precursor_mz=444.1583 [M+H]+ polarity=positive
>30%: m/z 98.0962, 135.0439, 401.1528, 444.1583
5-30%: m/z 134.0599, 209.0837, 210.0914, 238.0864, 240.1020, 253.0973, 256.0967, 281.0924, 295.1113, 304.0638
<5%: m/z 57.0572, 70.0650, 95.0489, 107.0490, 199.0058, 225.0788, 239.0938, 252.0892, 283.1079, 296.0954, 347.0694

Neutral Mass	443.1515
Candidate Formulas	C14H29N5O7S2 (+0.4 ppm), C20H27F2N3O2S2 (-0.6 ppm), C22H25N3O5S (-1.1 ppm), C21H31FNO2PS2 (-1.7 ppm), C18H28ClF2NO7 (-2.7 ppm); 110 CHNOPSFCl formulas within 5 ppm
Formula	C22H25N3O5S
Precursor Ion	C22H26N3O5S+
Rdbe	12
Smiles	COc1ccccc1-c1nnc(-c2ccc(OC)c(S(=O)(=O)N3CCCCCC3)c2)o1
Name	1-{2-METHOXY-5-[5-(2-METHOXYPHENYL)-1,3,4-OXADIAZOL-2-YL]BENZENESULFONYL}AZEPANE
Instrument	Orbitrap ID-X
Collision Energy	45% (normalized)
